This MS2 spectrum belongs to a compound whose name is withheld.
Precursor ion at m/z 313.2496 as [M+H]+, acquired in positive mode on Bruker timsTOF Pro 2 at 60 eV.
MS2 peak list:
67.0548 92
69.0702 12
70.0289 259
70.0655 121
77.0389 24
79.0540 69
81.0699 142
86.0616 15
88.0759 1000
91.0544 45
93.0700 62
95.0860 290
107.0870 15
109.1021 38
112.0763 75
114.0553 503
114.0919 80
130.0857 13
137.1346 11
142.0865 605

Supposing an [M+H]+ ion, M works out to 313.2496 - 1.0073 = 312.2423 Da.
Only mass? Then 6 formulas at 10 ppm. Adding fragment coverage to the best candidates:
C17H32N2O3 +3.3 ppm, 96%
C10H29FN8O2 +8.2 ppm, 29%
C12H30F2N6O -8.3 ppm, 29%
We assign C17H32N2O3, which fits the MS/MS peaks best (+3.3 ppm; RDBE = 3).
Sub-formulas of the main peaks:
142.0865 C7H12NO2+, loss of C10H21NO
114.0553 C5H8NO2+, loss of C12H25NO
95.0860 C7H11+, loss of C10H22N2O3
88.0759 C4H10NO+, loss of C13H23NO2
81.0699 C6H9+, loss of C11H24N2O3
70.0655 C4H8N+, loss of C13H25NO3
70.0289 C3H4NO+, loss of C14H29NO2
Substructures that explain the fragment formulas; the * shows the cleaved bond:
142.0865 *CCC(=O)N1CCOCC1
114.0553 *C(=O)N1CCOCC1
88.0759 *N1CCOCC1
81.0699 *C(C)CC(*)(C)C
Taken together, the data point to 3-{[1-(hydroxymethyl)-3,3,5-trimethylcyclohexyl]amino}-1-(morpholin-4-yl)propan-1-one (C17H32N2O3; CC1(C)CC(C)CC(CO)(NCCC(=O)N2CCOCC2)C1).
